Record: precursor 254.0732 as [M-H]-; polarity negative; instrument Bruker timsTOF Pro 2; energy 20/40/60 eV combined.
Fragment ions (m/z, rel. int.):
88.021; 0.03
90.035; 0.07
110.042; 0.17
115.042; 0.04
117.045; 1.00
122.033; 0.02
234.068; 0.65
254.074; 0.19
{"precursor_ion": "C14H9FN3O-", "formula": "C14H10FN3O", "smiles": "O=C(Nc1ccccc1F)c1cnn2ccccc12", "name": "N-(2-fluorophenyl)pyrazolo[1,5-a]pyridine-3-carboxamide"}
